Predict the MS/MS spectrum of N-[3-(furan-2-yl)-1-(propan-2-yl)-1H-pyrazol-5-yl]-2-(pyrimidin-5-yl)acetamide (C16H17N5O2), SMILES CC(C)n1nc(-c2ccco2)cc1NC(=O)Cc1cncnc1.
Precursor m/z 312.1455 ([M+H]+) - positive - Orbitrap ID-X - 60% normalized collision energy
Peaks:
high (over 30%): [68.0492 93.0445 [C5H5N2+] 95.0602 [C5H7N2+] 105.0445 [C6H5N2+] 121.0395 [C6H5N2O+] 122.0712 [C6H8N3+] 150.0662 [C7H8N3O+]]
mid (5 to 30%): [66.0336]
